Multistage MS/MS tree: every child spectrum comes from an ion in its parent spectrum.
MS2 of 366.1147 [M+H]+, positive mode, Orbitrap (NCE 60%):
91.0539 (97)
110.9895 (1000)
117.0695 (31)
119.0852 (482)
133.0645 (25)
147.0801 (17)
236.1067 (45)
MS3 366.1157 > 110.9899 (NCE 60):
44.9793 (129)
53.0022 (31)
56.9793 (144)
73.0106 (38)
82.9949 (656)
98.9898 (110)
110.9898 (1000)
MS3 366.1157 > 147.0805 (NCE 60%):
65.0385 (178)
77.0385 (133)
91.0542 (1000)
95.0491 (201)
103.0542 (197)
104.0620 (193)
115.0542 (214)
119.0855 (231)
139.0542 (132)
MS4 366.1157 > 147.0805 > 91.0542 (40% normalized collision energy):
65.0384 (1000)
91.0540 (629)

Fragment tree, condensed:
C21H20NO3S+ -(C16H17NO2)-> C5H3OS+
C21H20NO3S+ -(C11H9NO2S)-> C10H11O+ -(C3H4O)-> C7H7+
{"formula": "C21H19NO3S", "smiles": "Cc1ccc(C(=O)COc2cccc(NC(=O)c3cccs3)c2)cc1C"}
